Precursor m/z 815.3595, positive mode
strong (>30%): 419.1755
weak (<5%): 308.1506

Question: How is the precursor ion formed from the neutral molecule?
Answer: [2M+Na]+
Question: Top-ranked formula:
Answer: C23H25FN2O3
Question: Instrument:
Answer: Bruker timsTOF Pro 2
Question: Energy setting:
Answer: 20/40/60 eV combined
Question: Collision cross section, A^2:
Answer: 269.2
